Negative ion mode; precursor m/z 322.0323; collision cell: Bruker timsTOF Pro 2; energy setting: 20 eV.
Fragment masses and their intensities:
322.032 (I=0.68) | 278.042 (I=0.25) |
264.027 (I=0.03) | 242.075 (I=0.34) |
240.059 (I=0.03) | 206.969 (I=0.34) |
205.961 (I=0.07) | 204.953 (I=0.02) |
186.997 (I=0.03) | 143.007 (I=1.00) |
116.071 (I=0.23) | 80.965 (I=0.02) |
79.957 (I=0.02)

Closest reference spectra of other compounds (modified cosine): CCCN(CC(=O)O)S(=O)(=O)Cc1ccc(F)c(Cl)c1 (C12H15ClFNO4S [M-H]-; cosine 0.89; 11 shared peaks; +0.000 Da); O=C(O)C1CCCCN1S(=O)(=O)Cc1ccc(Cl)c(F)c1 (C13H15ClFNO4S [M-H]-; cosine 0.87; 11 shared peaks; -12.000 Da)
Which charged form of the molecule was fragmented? [M-H]-
Neutral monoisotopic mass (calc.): 323.0394
Which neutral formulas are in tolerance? C12H15ClFNO4S (+0.4 ppm), C8H14ClF3N3O3P (-5.5 ppm), C11H12F2NO6P (+7.9 ppm), C8H11ClFN7O2S (+8.8 ppm), C7H13Cl2F2N5O3 (+10.0 ppm); 88 CHNOPSFCl formulas within 10 ppm
Chemical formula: C12H15ClFNO4S
Structure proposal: CCCN(CC(=O)O)S(=O)(=O)Cc1cc(F)ccc1Cl
